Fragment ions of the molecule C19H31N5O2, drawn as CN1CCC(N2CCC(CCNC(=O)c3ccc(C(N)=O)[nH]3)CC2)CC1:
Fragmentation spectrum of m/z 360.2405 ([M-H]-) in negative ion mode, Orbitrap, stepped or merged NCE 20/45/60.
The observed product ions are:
above 30% of base peak: 41.9981	360.2406
5-30%: 66.0345	91.0299	109.0403	317.2346
